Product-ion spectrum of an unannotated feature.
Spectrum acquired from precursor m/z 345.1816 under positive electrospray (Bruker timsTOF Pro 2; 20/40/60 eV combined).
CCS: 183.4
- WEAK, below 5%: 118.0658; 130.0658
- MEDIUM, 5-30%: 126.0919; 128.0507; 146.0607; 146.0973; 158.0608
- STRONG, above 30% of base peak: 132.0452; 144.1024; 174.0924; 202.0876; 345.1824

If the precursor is [M+H]+, then M = 345.1816 - 1.0073 = 344.1743 Da.
Of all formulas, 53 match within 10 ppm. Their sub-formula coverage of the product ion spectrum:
C10H26FN6O4P +1.8 ppm, 72%
C19H24N2O4 +2.1 ppm, 97%
C9H22F2N8O4 +3.2 ppm, 78%
C10H29N6O3PS -4.7 ppm, 72%
C13H25N6O3P +5.1 ppm, 68%
Best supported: C19H24N2O4, mass error +2.1 ppm, RDBE 9.
Going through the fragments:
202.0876 C12H12NO2+, loss of C7H13NO2
174.0924 C11H12NO+, loss of C8H13NO3
158.0608 C10H8NO+, loss of C9H17NO3
146.0607 C9H8NO+, loss of C10H17NO3
144.1024 C7H14NO2+, loss of C12H11NO2
132.0452 C8H6NO+, loss of C11H19NO3
126.0919 C7H12NO+, loss of C12H13NO3
Observed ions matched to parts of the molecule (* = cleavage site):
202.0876 *C(=O)CCC1Cc2ccccc2NC1=O
174.0924 *CCC1Cc2ccccc2NC1=O
158.0608 *CC1Cc2ccccc2NC1=O
146.0607 *C1Cc2ccccc2NC1=O
Our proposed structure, O=C(O)CC1CCCN(C(=O)CCC2Cc3ccccc3NC2=O)C1, matches the formula C19H24N2O4.
Closely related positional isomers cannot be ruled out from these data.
